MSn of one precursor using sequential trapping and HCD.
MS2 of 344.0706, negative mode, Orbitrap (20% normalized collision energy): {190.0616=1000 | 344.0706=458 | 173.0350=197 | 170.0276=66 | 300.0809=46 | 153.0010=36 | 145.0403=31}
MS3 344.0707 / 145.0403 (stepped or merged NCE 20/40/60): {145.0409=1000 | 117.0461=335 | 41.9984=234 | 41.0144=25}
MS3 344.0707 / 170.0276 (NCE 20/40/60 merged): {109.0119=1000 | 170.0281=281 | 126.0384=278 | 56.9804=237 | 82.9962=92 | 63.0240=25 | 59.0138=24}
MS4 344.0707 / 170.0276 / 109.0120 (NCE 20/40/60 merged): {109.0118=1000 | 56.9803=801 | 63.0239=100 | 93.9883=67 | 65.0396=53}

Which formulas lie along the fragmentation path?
C16H14N3O4S-, minus C8H9NO3S gives C8H5N2O-
C16H14N3O4S-, minus C9H6N2O2 gives C7H8NO2S-, minus CH3NO2 gives C6H5S-
{"adduct": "[M-H]-", "formula": "C16H15N3O4S", "smiles": "O=c1[nH]c2ccccc2n1CC(=O)NC(CC(=O)O)c1cccs1"}
